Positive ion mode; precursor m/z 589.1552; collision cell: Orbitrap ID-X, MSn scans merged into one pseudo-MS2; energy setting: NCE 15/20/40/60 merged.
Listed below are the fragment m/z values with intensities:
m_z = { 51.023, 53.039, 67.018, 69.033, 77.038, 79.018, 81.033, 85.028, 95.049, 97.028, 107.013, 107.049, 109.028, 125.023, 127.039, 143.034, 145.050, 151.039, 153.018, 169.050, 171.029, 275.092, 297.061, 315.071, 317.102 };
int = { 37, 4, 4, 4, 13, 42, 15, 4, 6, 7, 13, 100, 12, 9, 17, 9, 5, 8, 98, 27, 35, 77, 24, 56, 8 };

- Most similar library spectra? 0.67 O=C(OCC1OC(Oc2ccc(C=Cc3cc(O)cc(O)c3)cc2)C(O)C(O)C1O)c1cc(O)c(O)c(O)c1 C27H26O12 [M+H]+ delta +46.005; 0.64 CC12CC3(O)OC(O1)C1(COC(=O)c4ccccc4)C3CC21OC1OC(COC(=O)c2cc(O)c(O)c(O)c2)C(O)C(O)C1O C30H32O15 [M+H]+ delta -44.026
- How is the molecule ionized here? [M+H]+
- Molecular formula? C28H28O14
- Which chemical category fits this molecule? Flavonoid glycosides
- Which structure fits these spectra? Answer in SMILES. C(=O)(CCc1ccc(O)cc1)c1c(O)cc(OC2OC(COC(=O)c3cc(O)c(O)c(O)c3)C(O)C(O)C2O)cc1O
